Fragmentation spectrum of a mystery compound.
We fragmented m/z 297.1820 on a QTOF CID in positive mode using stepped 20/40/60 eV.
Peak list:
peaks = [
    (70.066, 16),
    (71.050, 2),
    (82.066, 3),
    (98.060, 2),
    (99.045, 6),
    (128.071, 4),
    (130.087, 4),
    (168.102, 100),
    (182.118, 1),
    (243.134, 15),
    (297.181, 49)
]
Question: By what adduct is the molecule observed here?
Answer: [M+H]+
Question: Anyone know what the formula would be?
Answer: C15H24N2O4
Question: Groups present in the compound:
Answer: carboxylic acid, amide, tertiary amine
Question: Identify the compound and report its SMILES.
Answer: O=C(O)CN(CC1CC1)C1CC(NC(=O)C2CCOC2)C1
